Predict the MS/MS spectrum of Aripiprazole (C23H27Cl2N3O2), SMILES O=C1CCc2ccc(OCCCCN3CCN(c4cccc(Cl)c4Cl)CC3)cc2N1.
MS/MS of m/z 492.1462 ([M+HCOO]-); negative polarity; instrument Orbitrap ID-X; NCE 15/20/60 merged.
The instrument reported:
strong (>30%): 44.9978 161.0473 446.1411 [C23H26Cl2N3O2-]
medium (5-30%): 133.0524
